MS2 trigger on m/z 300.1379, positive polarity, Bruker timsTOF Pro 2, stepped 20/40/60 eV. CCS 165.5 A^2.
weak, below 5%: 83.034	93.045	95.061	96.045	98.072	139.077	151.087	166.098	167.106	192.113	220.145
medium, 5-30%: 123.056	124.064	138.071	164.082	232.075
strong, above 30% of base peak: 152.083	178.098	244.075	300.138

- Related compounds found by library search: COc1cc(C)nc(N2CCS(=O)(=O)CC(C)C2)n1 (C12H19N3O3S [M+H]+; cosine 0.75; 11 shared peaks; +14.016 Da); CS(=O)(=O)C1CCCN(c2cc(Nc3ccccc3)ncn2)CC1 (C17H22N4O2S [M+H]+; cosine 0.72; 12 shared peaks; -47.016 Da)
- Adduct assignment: [M+H]+
- Candidate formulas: C13H18F5NO (-0.8 ppm), C13H21N3O3S (+0.9 ppm), C8H22ClN7OS (+3.7 ppm), C8H16F3N7O2 (-3.8 ppm); 32 CHNOPSFCl formulas within 10 ppm
- Neutral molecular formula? C13H21N3O3S
- Structure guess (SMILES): COc1cc(C)nc(N2CCC(C)(C)S(=O)(=O)CC2)n1
